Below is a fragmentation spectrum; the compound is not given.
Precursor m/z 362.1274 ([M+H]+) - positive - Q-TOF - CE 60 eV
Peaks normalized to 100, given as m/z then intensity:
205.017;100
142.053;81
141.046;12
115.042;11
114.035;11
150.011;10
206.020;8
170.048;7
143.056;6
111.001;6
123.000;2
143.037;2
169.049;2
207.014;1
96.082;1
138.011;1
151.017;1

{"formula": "C18H20ClN3O3", "smiles": "O=C(O)CCC1CCCN(C(=O)c2ccn(-c3cccc(Cl)c3)n2)C1"}
